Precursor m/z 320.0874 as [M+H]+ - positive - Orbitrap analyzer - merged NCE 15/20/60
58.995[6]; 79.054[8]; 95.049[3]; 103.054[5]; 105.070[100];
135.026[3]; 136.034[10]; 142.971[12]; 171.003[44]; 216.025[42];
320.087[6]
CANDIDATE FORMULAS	C12H15F2N3O3S (-0.3 ppm), C10H17F4N3S2 (+0.4 ppm), C17H18ClNOS (+1.1 ppm), C16H18NO2PS (+1.7 ppm); 30 CHNOPSFCl formulas within 5 ppm
FORMULA	C17H18ClNOS
FRAGMENTS	216.025 C9H11ClNOS+, 171.003 C8H8ClS+, 142.971 C6H4ClS+, 136.034 C8H8S+, 105.070 C8H9+
GROUPS	amide; thioether; benzene ring; aryl chloride
SMILES	CC(Sc1ccc(Cl)cc1)C(=O)NC(C)c1ccccc1
